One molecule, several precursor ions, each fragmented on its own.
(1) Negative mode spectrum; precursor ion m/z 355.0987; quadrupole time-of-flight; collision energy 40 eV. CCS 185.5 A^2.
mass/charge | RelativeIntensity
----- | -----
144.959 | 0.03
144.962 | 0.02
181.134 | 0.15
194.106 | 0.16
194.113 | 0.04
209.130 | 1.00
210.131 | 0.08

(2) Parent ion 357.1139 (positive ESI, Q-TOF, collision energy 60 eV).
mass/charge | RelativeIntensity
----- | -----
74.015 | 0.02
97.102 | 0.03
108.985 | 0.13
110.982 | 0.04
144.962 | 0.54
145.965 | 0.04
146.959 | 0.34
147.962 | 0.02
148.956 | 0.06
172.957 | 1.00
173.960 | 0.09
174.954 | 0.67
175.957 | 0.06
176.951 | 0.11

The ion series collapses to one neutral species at 356.1060 from 355.0987 as [M-H]-; 356.1066 from 357.1139 as [M+H]+.
Neutral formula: C17H22Cl2N2O2. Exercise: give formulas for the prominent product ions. from the [M+H]+ precursor, 172.957 C7H3Cl2O+, 144.962 C6H3Cl2+, 108.985 C6H2Cl+, 97.102 C7H13+. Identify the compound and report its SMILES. CC(NC(=O)c1cccc(Cl)c1Cl)C(=O)NC1CCCCCC1.
